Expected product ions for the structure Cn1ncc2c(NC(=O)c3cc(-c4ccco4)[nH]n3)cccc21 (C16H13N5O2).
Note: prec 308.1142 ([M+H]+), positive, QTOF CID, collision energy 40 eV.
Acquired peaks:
m/z	intensité	attribution
77.0385	11	C6H5+
105.0338	18
105.0453	6	C6H5N2+
106.0293	14
133.0402	7	C7H5N2O+
133.0639	4
148.0879	14	C8H10N3+
161.0353	100	C8H5N2O2+
CCS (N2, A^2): 173.8
